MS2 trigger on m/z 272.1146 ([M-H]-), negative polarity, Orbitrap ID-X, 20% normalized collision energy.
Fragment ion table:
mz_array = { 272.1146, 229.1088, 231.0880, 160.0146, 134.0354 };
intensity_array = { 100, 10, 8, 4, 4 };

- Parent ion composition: C13H14N5O2-
- Neutral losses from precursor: C2H3N (acetonitrile) to 231.0880
- Determine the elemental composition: C13H15N5O2
- Which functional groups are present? urea, pyridine, pyrrolidine
- Give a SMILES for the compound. c1nc(-c2nc(C)no2)ccc1NC(=O)N1CCCC1
